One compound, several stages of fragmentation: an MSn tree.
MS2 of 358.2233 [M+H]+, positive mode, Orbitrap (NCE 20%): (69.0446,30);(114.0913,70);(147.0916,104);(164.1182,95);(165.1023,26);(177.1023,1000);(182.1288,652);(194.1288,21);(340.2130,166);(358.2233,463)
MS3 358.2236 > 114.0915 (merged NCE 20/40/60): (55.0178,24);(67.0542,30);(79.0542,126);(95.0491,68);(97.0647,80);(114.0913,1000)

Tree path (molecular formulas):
C19H28N5O2+ -(C13H16N4O)-> C6H12NO+
1. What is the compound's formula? C19H27N5O2
2. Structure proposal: O=C(CCc1n[nH]c2c1CCCC2)NC1CC(Cn2cccn2)CC1O
